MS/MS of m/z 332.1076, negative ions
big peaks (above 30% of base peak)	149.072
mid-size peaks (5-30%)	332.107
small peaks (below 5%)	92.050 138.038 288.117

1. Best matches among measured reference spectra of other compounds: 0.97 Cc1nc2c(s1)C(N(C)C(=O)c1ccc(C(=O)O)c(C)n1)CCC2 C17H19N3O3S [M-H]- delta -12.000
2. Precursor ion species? [M-H]-
3. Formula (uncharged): C16H19N3O3S
4. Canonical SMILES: Cc1nc(C)c(C(C)N(C)C(=O)c2ccc(C(=O)O)c(C)n2)s1
5. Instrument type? Bruker timsTOF Pro 2
6. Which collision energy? 20 eV
7. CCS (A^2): 198.4
